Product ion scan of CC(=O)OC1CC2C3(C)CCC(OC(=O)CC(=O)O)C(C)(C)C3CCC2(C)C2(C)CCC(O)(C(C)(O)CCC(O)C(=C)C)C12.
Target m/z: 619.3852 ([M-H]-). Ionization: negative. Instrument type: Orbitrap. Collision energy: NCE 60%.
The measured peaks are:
59.013	100	C2H3O2-
71.050	8	C4H7O-
95.050	17	C6H7O-
97.065	50	C6H9O-
98.037	7	C5H6O2-
99.045	10	C5H7O2-
123.081	11	C8H11O-
125.060	33	C7H9O2-
127.076	7	C7H11O2-
141.092	60	C8H13O2-
170.094	11	C9H14O3-
315.231	14	C21H31O2-
329.247	42	C22H33O2-
331.262	34	C22H35O2-
347.257	47	C22H35O3-
359.257	7	C23H35O3-
369.278	15	C25H37O2-
373.273	67	C24H37O3-
457.331	31	C29H45O4-
491.373	25	C30H51O5-
